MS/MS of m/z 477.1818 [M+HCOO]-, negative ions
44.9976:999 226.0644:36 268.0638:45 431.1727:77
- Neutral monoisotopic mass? 432.1831
- Proposed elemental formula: C21H28N4O4S
- Determine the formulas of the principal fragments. 268.0638 C12H14NO4S-
- Molecular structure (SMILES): COc1ccc(CC(=O)NCCCS(=O)(=O)N2CCN(c3ccccn3)CC2)cc1
- Instrument: Orbitrap ID-X
- CE: NCE 20%
